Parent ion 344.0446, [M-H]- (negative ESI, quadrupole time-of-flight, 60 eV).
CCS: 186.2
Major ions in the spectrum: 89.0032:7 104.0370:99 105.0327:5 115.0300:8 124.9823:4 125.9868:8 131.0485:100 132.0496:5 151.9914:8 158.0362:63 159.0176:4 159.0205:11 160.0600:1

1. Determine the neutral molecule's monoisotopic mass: 345.0516
2. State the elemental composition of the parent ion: C16H11ClN3O4-
3. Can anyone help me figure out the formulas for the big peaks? 159.0205 C8H3N2O2-; 158.0362 C8H4N3O-; 115.0300 C7H3N2-
4. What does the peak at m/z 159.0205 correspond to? C8H3N2O2-
5. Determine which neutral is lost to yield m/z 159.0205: C8H8ClNO2
6. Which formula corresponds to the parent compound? C16H12ClN3O4
7. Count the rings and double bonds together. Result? 12
8. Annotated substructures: amide; methoxy; benzene ring; aryl chloride
9. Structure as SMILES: Clc1ccc(C(=O)Nc2cccc(-c3noc(=O)[nH]3)c2)c(OC)c1
